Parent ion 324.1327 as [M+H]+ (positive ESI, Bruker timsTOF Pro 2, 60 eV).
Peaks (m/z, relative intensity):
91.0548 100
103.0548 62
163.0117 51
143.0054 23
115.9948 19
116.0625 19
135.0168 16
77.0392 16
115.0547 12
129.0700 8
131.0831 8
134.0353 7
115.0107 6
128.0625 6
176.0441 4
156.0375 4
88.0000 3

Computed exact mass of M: 323.1245
Top-ranked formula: C16H16F3N3O
Which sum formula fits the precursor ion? C16H17F3N3O+
Top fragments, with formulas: 163.0117 C5H2F3N2O+; 103.0548 C8H7+; 91.0548 C7H7+
Which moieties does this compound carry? amide, benzene ring, imidazole, trifluoromethyl
Translate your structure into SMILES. CN(CC1(c2ccccc2)CC1)C(=O)c1nc[nH]c1C(F)(F)F
